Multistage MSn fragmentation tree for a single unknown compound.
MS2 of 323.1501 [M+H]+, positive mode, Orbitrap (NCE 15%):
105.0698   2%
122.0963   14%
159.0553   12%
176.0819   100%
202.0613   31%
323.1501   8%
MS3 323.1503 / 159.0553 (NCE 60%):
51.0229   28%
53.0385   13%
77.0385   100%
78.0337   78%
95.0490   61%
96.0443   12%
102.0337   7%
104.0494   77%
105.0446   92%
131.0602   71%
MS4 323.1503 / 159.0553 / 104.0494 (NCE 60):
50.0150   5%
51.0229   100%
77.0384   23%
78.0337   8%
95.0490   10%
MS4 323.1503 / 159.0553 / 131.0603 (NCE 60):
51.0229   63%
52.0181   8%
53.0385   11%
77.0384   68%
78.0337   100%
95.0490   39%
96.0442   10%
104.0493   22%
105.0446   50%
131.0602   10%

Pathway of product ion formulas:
C18H19N4O2+, minus C9H12N2O gives C9H7N2O+, minus C2HNO gives C7H6N+
C18H19N4O2+, minus C9H12N2O gives C9H7N2O+, minus CO gives C8H7N2+
FORMULA: C18H18N4O2
NAME: 3-{[3-(furan-3-yl)pyrazin-2-yl]methyl}-1-(2-phenylethyl)urea
SMILES: O=C(NCCc1ccccc1)NCc1nccnc1-c1ccoc1
